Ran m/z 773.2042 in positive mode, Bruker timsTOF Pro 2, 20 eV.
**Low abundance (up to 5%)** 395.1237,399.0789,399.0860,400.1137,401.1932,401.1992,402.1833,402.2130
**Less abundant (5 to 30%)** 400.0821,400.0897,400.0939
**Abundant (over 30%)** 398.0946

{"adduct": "[2M+Na]+", "formula": "C20H22ClNO2S"}
